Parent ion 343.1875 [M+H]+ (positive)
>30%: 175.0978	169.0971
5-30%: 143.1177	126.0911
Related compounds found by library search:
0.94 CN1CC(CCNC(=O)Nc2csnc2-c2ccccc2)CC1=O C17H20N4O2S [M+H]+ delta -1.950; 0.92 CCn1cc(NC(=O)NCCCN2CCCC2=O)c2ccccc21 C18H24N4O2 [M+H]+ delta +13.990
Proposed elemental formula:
C17H22N6O2
What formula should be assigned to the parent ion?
C17H23N6O2+
Exercise: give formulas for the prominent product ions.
175.0978 C9H11N4+; 169.0971 C8H13N2O2+; 143.1177 C7H15N2O+
What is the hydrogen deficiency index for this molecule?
10
What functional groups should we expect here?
lactam; urea; benzene ring
Translate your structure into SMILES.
O=C(Nc1cccc(-c2n[nH]c(C)n2)c1)NC(C)CN1CCCC1=O
Instrument:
Orbitrap ID-X
Which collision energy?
NCE 20
